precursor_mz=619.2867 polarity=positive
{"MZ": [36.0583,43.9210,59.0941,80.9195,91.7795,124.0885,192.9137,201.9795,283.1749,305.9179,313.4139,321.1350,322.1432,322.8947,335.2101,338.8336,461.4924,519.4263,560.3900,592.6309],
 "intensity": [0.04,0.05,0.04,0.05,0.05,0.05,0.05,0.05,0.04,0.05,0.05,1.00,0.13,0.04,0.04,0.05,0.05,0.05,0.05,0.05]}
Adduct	[2M+Na]+
Formula	C15H20F2N2O2
Instrument	Bruker timsTOF Pro 2
Collision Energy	20/40/60 eV combined
Ccs	231.2
